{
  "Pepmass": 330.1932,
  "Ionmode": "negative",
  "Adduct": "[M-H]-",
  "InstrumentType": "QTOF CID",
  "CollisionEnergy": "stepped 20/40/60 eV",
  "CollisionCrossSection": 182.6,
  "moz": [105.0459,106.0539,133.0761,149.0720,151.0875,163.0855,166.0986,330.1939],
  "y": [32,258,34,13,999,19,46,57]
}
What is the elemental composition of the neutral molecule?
C17H25N5O2
What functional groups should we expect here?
amide; pyrazole
Putative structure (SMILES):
CCn1nc(C)c(C(=O)NCC2CCCOC2c2cn[nH]c2)c1C
